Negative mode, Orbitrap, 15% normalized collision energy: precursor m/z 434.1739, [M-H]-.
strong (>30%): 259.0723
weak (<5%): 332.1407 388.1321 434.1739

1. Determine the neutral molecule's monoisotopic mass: 435.1794
2. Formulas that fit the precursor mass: C15H30N7O4PS (-1.3 ppm), C16H30ClN7O3S (-1.7 ppm), C15H27F2N9S2 (+3.0 ppm), C24H25N3O5 (+4.0 ppm); 80 CHNOPSFCl formulas within 5 ppm
3. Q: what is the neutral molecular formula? C24H25N3O5
4. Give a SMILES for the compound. CCOC(=O)c1nn(-c2ccccc2)c(=O)cc1OCC(=O)Nc1ccc(C(C)C)cc1
